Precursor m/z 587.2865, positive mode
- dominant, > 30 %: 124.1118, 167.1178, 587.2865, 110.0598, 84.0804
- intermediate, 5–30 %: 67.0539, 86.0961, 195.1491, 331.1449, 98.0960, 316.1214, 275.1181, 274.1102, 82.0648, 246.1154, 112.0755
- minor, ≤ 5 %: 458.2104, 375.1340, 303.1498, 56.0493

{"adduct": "[M+H]+", "formula": "C33H38N4O6", "fragments": "167.1178 C9H15N2O+; 124.1118 C8H14N+; 110.0598 C6H8NO+", "class": "Alkaloids and derivatives / Camptothecins", "np_class": "Alkaloids; Tryptophan alkaloids; Pyrroloquinoline alkaloids", "name": "irinotecan", "smiles": "C1CCN(C2CCN(C(=O)Oc3ccc4nc5c(c(CC)c4c3)Cn3c-5cc4c(c3=O)COC(=O)C4(O)CC)CC2)CC1", "reported_from": "Taiwanofungus camphoratus, Glycyrrhiza glabra", "instrument": "Orbitrap ID-X", "collision_energy": "stepped or merged NCE 20/45/60"}
